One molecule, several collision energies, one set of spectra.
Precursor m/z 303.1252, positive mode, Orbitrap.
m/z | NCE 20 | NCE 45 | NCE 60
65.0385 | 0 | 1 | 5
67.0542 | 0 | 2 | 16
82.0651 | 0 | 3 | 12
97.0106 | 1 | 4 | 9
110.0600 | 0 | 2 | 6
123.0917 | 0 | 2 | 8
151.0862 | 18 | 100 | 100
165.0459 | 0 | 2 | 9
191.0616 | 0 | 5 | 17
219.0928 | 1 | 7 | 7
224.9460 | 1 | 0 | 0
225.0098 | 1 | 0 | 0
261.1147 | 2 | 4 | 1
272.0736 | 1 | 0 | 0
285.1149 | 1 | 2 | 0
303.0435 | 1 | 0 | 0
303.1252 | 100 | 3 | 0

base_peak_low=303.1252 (C15H16FN4O2+); base_peak_high=151.0862 (C8H11N2O+)
Adduct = [M+H]+
Fragments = 191.0616 C10H8FN2O+; 151.0862 C8H11N2O+; 82.0651 C5H8N+; 67.0542 C5H7+
Formula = C15H15FN4O2
Smiles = Cc1nnc(C2CCCN(c3nc4ccc(F)cc4o3)C2)o1
